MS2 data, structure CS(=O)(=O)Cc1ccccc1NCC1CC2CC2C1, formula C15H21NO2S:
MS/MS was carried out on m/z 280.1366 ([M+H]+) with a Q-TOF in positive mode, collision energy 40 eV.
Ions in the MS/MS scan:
77.038 11 <C6H5+>
91.054 22 <C7H7+>
93.070 12 <C7H9+>
106.065 9 <C7H8N+>
116.062 20 <C9H8+>
117.059 11
118.065 59 <C8H8N+>
120.081 100 <C8H10N+>
130.066 16 <C9H8N+>
131.073 23 <C9H9N+>
142.078 21 <C11H10+>
144.081 61 <C10H10N+>
146.097 53 <C10H12N+>
158.097 35 <C11H12N+>
159.104 67 <C11H13N+>
200.144 19 <C14H18N+>
Ion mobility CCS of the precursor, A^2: 165.5
